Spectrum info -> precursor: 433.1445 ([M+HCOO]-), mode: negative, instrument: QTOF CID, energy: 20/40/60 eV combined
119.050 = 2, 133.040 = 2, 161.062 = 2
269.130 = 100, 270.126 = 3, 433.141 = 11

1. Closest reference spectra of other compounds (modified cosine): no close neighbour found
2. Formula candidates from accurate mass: C17H25FN2O5S (-1.3 ppm), C20H24N2O4S (+1.6 ppm), C23H20F4O (+3.3 ppm); 125 CHNOPSFCl formulas within 10 ppm
3. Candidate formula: C20H24N2O4S
4. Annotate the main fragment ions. 269.130 C16H17N2O2-
5. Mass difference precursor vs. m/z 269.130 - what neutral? C5H8O4S
6. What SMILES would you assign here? COc1cccc(CCC(=O)N(Cc2cccnc2)C2CCS(=O)(=O)C2)c1
